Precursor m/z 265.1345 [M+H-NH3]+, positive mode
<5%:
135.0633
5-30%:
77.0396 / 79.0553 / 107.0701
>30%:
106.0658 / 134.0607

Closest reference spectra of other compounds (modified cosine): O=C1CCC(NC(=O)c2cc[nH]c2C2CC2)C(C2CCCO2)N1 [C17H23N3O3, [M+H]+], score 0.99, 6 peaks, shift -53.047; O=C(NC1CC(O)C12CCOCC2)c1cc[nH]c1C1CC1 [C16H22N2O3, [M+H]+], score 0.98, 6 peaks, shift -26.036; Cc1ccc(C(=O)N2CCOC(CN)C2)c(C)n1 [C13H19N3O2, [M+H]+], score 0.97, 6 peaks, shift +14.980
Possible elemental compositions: C16H24ClNO (-3.1 ppm), C17H19N3O (+3.4 ppm), C12H25FNO3P (-6.5 ppm), C12H19F4N3 (+8.0 ppm); 14 CHNOPSFCl formulas within 10 ppm
Anyone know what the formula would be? C17H19N3O
Formula, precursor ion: C17H17N2O+
SMILES: Cc1ccc(C(=O)NC2Cc3ccccc3C2N)c(C)n1
Which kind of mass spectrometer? Bruker timsTOF Pro 2
Which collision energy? 40 eV
